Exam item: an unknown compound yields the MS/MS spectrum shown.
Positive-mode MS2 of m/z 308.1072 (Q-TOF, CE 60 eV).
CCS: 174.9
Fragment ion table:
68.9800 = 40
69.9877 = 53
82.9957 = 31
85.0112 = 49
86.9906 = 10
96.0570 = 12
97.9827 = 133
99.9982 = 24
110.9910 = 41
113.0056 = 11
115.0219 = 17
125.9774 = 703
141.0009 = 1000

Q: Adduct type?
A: [M+H]+
Q: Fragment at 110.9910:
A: C5H3OS+
Q: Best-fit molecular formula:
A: C14H17N3O3S
Q: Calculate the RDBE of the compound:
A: 8
Q: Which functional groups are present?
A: amide, methoxy, thiophene, pyrazole
Q: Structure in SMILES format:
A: COc1ccsc1C(=O)Nc1cnn(CC2CCCO2)c1
